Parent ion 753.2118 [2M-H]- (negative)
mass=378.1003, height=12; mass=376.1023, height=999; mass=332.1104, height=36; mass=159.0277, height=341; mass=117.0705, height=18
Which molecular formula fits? C22H19NO3S
Chemical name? (3S,4R)-4-phenyl-1-(3-phenylthiophene-2-carbonyl)pyrrolidine-3-carboxylic acid
Assigned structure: O=C(O)C1CN(C(=O)c2sccc2-c2ccccc2)CC1c1ccccc1
Instrument: Bruker timsTOF Pro 2
CE: 20/40/60 eV combined
Collision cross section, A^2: 265.6
